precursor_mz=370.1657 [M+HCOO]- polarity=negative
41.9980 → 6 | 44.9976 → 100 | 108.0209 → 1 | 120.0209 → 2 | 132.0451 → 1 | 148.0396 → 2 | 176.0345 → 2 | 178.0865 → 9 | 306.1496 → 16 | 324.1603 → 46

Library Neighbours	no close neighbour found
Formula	C20H23NO3
Fragments	324.1603 C20H22NO3-; 306.1496 C20H20NO2-; 178.0865 C10H12NO2-; 41.9980 CNO-
Rdbe	10
Groups	amide, alcohol, benzene ring
Smiles	CC(C)Oc1ccc(C(=O)NCC2(O)Cc3ccccc3C2)cc1
Instrument	Orbitrap ID-X
Collision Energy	NCE 15/20/60 merged
